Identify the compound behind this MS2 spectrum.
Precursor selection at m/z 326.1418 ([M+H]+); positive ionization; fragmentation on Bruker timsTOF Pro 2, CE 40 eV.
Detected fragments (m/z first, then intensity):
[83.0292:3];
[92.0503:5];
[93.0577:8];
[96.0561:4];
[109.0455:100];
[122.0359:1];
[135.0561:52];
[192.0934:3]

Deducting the [M+H]+ adduct from the precursor gives 326.1418 - 1.0073 = 325.1345 Da.
With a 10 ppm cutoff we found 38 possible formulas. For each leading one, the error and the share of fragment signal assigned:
C9H18ClF2N9 +1.1 ppm, 100%
C14H17F2N5O2 -1.6 ppm, 100%
C17H16FN5O +2.0 ppm, 100%
While C17H16FN5O and C9H18ClF2N9 explain an equal share of the peaks, the assignment goes to C17H16FN5O (+2.0 ppm, RDBE 12).
Interpreting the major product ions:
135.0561 C7H7N2O+, loss of C10H10FN3
109.0455 C7H6F+, loss of C10H11N5O; fluorobenzyl
96.0561 C4H6N3+, loss of C13H11FN2O
So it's O=C(NCc1cccnc1)Nc1ccnn1Cc1ccccc1F, which fits C17H16FN5O.
